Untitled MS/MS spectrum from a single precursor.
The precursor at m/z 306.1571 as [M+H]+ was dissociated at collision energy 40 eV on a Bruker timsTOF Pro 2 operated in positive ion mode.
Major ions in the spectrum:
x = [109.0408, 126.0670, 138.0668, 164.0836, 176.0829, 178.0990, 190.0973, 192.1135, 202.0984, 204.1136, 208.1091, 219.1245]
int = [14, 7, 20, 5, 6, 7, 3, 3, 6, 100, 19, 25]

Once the [M+H]+ adduct is accounted for, M = 306.1571 - 1.0073 = 305.1498 Da.
Formula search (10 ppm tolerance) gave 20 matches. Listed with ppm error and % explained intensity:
C14H19N5O3 +3.4 ppm, 100%
C9H20ClN9O +6.2 ppm, 100%
C9H17F2N9O -8.5 ppm, 97%
Result: C14H19N5O3 (+3.4 ppm, RDBE 8). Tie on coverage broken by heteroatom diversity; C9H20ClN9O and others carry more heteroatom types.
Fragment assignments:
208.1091 C10H14N3O2+, loss of C4H6N2O
204.1136 C11H14N3O+, loss of C3H6N2O2
202.0984 C11H12N3O+, loss of C3H8N2O2
178.0990 C9H12N3O+, loss of C5H8N2O2
176.0829 C9H10N3O+, loss of C5H10N2O2
164.0836 C8H10N3O+, loss of C6H10N2O2
138.0668 C6H8N3O+, loss of C8H12N2O2
126.0670 C5H8N3O+, loss of C9H12N2O2
109.0408 C5H5N2O+, loss of C9H15N3O2
Parts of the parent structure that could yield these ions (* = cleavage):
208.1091 *C1(O)CCCN(c2nccc(OC)n2)C1
204.1136 *CC1(*)CCCN(c2nccc(OC)n2)C1
202.0984 *CC1(*)CCCN(c2nccc(OC)n2)C1
176.0829 *c1ccnc(N2CCCC(*)(O)C2)n1
Our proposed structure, COc1ccnc(N2CCCC(O)(Cc3nc(C)no3)C2)n1, matches the formula C14H19N5O3.
